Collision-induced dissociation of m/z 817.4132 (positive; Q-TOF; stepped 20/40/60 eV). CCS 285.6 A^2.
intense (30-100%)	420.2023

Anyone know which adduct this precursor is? [2M+Na]+. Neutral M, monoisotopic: 397.2114. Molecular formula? C21H27N5O3.
